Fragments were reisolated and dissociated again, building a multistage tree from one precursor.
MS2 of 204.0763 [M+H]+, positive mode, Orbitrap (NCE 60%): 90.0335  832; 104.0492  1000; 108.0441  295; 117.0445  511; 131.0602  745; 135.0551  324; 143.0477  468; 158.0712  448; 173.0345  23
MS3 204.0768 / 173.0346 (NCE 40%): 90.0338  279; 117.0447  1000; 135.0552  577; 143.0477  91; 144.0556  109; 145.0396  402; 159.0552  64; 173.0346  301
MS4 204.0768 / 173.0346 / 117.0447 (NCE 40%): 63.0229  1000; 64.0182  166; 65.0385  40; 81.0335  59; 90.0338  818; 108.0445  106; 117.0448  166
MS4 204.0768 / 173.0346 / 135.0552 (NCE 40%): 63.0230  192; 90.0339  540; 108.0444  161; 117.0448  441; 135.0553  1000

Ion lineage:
C10H10N3O2+, minus CH5N gives C9H5N2O2+, minus C2O2 gives C7H5N2+
Formula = C10H9N3O2
Smiles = Cn1cc(-c2ncccc2C(=O)O)cn1
